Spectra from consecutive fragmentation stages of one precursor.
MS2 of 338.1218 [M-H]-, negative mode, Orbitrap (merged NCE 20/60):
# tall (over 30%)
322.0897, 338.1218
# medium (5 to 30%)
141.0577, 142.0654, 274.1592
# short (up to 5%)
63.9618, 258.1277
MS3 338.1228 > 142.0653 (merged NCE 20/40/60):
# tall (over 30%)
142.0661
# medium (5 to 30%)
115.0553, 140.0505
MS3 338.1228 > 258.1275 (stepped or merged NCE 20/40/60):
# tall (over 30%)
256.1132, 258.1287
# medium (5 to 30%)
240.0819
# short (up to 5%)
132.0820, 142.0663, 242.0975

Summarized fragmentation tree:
C20H20NO2S- -(C10H12O2S)-> C10H8N-
Formula: C20H21NO2S
Name: 4-tert-butyl-N-(2-naphthyl)benzenesulfonamide
Smiles: CC(C)(C)c1ccc(S(=O)(=O)Nc2ccc3ccccc3c2)cc1
